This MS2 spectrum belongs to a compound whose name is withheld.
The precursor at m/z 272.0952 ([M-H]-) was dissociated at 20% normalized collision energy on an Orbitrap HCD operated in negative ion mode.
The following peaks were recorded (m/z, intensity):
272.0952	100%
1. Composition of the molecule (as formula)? C12H19NO4S
2. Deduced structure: CCN(CCCS(=O)(=O)O)c1cccc(OC)c1
